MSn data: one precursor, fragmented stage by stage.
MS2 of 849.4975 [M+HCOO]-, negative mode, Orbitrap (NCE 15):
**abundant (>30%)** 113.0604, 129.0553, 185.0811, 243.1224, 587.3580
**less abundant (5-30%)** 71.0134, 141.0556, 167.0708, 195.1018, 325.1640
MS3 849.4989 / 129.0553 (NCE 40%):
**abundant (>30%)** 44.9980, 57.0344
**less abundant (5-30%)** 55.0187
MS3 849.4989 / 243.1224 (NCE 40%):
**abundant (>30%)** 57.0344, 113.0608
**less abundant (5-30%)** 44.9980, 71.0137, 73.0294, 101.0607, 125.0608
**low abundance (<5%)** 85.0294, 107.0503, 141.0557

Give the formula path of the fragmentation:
C46H73O14-, minus C40H64O11 gives C6H9O3-
{"formula": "C45H72O12", "class": "Phenylpropanoids and polyketides > Macrolides and analogues", "np_class": "Polyketides > Macrolides", "smiles": "CCC1C=CC=CCC(C)C(O)C(C)(O)C(=O)C(C)C(O)C(C)C(=O)C(C)C(O)C(C)C=CC(=O)OC2C(C)C(CC1)OC1(OC(CC(C)O)C(C)CC1=O)C2C", "name": "Oligomycin B", "main_family": "Streptomycetaceae"}
